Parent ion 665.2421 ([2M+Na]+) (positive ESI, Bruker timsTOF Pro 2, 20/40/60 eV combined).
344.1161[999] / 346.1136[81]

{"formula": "C14H19N5O2S"}
